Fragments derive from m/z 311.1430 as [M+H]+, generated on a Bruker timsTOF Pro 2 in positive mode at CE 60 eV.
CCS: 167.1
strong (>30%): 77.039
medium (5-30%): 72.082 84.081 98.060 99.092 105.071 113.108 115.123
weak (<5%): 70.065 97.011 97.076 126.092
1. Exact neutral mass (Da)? 310.1351
2. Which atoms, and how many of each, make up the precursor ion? C15H23N2O3S+
3. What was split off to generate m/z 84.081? C10H13NO3S
4. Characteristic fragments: 77.039 = phenyl
5. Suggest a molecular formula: C15H22N2O3S
6. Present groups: amide, tertiary amine, benzene ring, piperazine
7. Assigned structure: CCN1CCN(C(=O)C(C)S(=O)(=O)c2ccccc2)CC1
